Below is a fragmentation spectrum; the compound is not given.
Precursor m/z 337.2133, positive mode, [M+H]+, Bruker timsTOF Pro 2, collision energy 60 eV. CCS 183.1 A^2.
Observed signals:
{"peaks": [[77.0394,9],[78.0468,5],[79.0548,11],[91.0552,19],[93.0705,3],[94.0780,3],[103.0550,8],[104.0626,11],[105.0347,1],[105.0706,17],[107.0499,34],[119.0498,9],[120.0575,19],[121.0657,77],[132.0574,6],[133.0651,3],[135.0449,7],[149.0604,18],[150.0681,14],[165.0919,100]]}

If [M+H]+ is correct, the neutral compound is 337.2133 - 1.0073 = 336.2060 Da.
Of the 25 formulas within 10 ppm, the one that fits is C18H28N2O4 (+3.3 ppm, RDBE 6).
Key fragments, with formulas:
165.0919 C10H13O2+, loss of C8H16N2O2
150.0681 C9H10O2+, loss of C9H19N2O2
149.0604 C9H9O2+, loss of C9H20N2O2
121.0657 C8H9O+, loss of C10H20N2O3; methoxybenzyl
120.0575 C8H8O+, loss of C10H21N2O3
107.0499 C7H7O+, loss of C11H22N2O3; hydroxybenzyl
105.0706 C8H9+, loss of C10H20N2O4
104.0626 C8H8+, loss of C10H21N2O4
91.0552 C7H7+, loss of C11H22N2O4; benzyl/tropylium
Explained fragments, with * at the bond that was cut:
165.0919 *Cc1cc(OC)c(OC)cc1C
150.0681 *c1cc(OC)c(OC)cc1C
149.0604 *c1cc(OC)c(OC)cc1C
All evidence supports C18H28N2O4 with the connectivity COc1cc(C)c(CN(C)C(=O)C2(OC)CCNCC2)cc1OC.
